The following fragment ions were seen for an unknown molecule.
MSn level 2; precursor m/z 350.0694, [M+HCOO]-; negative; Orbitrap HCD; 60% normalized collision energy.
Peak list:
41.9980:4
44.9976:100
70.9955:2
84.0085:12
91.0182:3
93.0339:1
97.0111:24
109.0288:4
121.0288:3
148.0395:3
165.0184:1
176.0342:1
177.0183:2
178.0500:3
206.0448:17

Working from [M+HCOO]-: M = 350.0694 - 44.9982 = 305.0712 Da.
Within 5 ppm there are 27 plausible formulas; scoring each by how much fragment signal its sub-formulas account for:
C9H16N5O3PS +0.2 ppm, 100%
C10H16ClN5O2S -0.4 ppm, 100%
C8H12FN7O3S +1.8 ppm, 100%
C13H17F2NOS2 -2.5 ppm, 100%
C15H15NO4S -3.2 ppm, 100%
Tied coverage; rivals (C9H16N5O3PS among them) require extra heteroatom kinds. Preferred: C15H15NO4S, -3.2 ppm, RDBE 9.
Product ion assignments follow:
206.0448 C10H8NO4-, loss of C6H8O2S
109.0288 C6H5O2-, loss of C10H11NO4S
97.0111 C5H5S-, loss of C11H11NO6
84.0085 C3H2NO2-, loss of C13H14O4S
44.9976 CHO2-, loss of C15H15NO4S
For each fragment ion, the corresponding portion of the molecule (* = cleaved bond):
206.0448 *C(O)CNC(=O)c1ccc2c(c1)OCO2
97.0111 *c1sccc1C
84.0085 *C(=O)NCC(*)O
Formula C15H15NO4S - structure Cc1ccsc1C(O)CNC(=O)c1ccc2c(c1)OCO2.
